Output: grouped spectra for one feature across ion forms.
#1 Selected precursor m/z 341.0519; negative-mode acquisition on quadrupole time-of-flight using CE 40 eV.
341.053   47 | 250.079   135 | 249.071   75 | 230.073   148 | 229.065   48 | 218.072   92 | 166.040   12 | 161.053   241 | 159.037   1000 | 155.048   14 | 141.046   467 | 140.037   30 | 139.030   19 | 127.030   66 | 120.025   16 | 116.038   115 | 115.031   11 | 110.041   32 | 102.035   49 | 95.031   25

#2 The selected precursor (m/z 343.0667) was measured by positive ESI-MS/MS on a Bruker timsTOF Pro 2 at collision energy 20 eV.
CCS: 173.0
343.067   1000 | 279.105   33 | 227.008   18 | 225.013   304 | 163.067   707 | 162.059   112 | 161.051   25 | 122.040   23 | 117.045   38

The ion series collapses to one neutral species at 342.0592 from 341.0519 as [M-H]-; 342.0594 from 343.0667 as [M+H]+.
- Assigned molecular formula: C16H11FN4O2S
- What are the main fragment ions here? from the [M+H]+ precursor, 225.013 C9H6FN2O2S+; 163.067 C9H8FN2+; 117.045 C7H5N2+
- Translate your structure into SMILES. N#Cc1ccccc1NS(=O)(=O)c1cnn(-c2ccccc2F)c1
